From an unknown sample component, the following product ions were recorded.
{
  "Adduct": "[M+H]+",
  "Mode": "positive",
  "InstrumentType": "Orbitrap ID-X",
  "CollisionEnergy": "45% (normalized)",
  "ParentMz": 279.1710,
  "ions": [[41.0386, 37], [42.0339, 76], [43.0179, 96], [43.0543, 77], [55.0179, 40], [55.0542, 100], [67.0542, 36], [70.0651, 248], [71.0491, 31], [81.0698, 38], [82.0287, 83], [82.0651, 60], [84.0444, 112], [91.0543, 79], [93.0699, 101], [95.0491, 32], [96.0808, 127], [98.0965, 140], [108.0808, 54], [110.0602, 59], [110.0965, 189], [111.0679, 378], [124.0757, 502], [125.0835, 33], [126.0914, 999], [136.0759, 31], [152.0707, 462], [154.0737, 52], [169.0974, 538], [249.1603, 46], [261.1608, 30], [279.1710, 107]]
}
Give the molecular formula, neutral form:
C15H22N2O3
Top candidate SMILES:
Cc1nc(C(C)C)oc1C(=O)NC1CCOC1C1CC1
